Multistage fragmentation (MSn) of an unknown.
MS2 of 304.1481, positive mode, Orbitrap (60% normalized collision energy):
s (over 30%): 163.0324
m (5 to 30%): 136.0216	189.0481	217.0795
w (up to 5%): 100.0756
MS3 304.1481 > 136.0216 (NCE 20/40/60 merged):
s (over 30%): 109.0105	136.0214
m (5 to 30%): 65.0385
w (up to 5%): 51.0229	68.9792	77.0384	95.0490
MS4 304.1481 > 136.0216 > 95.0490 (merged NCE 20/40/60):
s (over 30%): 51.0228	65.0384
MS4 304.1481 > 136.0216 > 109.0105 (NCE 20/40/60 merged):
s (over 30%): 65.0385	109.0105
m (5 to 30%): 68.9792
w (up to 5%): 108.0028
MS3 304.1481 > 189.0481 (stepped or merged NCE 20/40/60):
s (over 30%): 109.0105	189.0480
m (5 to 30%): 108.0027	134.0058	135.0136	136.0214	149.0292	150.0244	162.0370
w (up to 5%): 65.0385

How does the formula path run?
C16H22N3OS+ -(C9H16N2O)-> C7H6NS+ -(CHN)-> C6H5S+
C16H22N3OS+ -(C6H13NO)-> C10H9N2S+
Question: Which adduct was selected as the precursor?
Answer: [M+H]+
Question: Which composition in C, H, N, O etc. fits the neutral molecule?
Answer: C16H21N3OS
Question: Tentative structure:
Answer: OC1CCN(C2CCN(c3nc4ccccc4s3)CC2)C1
